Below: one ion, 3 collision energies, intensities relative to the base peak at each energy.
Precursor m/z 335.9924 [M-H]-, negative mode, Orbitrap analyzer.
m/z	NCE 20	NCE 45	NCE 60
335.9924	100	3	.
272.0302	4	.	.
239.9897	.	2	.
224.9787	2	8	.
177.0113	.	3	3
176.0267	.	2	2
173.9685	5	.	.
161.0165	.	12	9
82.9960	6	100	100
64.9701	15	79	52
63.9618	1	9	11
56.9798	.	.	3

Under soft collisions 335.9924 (C15H11ClNO2S2-) leads; under hard collisions 82.9960 (C4H3S-) leads.
fragments: 161.0165 C10H6Cl-; 82.9960 C4H3S-; 64.9701 HO2S-; 63.9618 O2S-
formula: C15H12ClNO2S2
smiles: O=S(=O)(NCc1cccs1)c1ccc(Cl)c2ccccc12
